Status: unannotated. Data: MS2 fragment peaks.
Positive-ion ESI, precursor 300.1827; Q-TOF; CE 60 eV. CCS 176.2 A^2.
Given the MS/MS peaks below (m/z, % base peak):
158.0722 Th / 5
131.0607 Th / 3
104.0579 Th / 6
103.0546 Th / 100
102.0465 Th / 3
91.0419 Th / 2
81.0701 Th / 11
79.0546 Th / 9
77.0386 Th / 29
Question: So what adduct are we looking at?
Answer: [M+H]+
Question: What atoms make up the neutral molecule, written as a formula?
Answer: C16H21N5O
Question: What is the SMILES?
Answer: NC(=O)C1CCCCC1NCc1ncn(-c2ccccc2)n1
Question: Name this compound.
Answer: 2-{[(1-phenyl-1H-1,2,4-triazol-3-yl)methyl]amino}cyclohexane-1-carboxamide
